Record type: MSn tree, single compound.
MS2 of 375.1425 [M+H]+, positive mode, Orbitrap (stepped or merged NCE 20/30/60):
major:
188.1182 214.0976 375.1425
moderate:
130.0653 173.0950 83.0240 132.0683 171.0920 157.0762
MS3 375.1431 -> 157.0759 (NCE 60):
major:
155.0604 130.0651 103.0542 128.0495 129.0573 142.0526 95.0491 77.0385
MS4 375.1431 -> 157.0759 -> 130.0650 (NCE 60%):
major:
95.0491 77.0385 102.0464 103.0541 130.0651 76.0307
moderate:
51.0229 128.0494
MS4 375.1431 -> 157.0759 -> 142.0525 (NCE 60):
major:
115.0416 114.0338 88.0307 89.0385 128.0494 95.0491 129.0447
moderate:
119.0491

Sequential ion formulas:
C19H18F3N4O+ -(C9H9F3N2O)-> C10H9N2+ -(CHN)-> C9H8N+
C19H18F3N4O+ -(C9H9F3N2O)-> C10H9N2+ -(CH3)-> C9H6N2+
Molecular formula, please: C19H17F3N4O. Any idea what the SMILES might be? c1c(CNC(=O)Nc2c(-c3ccccc3)c(C)nn2C)cc(F)c(F)c1F.
